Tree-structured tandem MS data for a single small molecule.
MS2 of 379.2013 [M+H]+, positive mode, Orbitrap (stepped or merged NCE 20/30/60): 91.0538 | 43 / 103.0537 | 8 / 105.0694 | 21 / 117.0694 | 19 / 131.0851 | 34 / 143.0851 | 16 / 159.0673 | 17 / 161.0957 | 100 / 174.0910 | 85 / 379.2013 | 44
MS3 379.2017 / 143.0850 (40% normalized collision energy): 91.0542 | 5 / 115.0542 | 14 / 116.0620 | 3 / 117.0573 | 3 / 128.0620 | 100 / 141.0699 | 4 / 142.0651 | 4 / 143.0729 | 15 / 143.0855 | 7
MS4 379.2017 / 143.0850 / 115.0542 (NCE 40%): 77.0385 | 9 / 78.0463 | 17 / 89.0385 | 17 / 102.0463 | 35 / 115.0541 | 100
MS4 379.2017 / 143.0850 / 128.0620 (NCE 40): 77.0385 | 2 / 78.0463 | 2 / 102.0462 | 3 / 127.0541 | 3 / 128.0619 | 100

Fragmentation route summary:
C23H27N2O3+, minus C12H16N2O3 gives C11H11+, minus C2H4 gives C9H7+
C23H27N2O3+, minus C12H16N2O3 gives C11H11+, minus CH3 gives C10H8+
{"formula": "C23H26N2O3", "class": "Organoheterocyclic compounds > Indoles and derivatives > Indoles", "smiles": "COc1ccc2[nH]cc(CCNC(=O)C3(c4ccccc4)CCOCC3)c2c1"}
